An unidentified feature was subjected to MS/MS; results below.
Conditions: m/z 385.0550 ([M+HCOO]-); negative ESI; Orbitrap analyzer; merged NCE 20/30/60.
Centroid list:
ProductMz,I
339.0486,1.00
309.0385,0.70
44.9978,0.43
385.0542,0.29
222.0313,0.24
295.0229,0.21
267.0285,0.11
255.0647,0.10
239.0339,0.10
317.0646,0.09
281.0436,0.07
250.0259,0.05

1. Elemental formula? C18H12O7
2. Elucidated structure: COc1c2c(cc3oc4cccc(O)c4c(=O)c13)OC1OC=CC21O
3. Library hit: Austocystin I
